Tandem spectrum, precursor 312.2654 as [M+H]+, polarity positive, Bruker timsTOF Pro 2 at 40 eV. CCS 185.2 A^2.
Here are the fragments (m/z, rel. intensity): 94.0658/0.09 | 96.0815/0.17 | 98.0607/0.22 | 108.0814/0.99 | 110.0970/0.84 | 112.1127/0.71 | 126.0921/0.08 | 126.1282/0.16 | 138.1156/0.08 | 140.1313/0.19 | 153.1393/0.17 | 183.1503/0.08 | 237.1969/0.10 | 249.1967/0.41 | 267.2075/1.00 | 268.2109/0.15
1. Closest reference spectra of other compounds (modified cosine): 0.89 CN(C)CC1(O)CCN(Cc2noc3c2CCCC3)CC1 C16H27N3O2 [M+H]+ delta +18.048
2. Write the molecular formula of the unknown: C17H33N3O2
3. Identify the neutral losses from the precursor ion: C2H7N (dimethylamine or ethylamine) to 267.2075
4. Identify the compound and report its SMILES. CN(C)CC1(O)CCN(CC(=O)NCC2CCCCC2)CC1
